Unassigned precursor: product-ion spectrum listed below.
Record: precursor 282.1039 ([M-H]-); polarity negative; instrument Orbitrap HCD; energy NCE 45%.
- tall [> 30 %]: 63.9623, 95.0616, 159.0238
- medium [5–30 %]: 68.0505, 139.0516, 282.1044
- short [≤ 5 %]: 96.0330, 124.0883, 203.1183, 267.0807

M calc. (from [M-H]-): 282.1039 + 1.0073 = 283.1112 Da
Neutral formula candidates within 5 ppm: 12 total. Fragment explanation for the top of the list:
C8H18FN5O3S -0.9 ppm, 98%
C9H22N3O3PS -2.7 ppm, 98%
C11H17N5O2S +3.1 ppm, 100%
C10H22ClN3O2S -3.4 ppm, 95%
Fragment-based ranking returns C11H17N5O2S; error = +3.1 ppm, RDBE = 6.
Product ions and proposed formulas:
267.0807 C10H13N5O2S-, loss of a methyl radical (CH3)
159.0238 C5H7N2O2S-, loss of C6H9N3
124.0883 C6H10N3-, loss of C5H6N2O2S
95.0616 C5H7N2-, loss of C6H9N3O2S
63.9623 O2S-, loss of C11H16N5
Parts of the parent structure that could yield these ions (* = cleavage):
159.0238 *S(=O)(=O)c1c(C)cnn1C
124.0883 *Nc1cn(C)nc1CC
95.0616 *c1c(C)cnn1C
It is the C11H17N5O2S compound drawn as CCc1nn(C)cc1NS(=O)(=O)c1c(C)cnn1C.
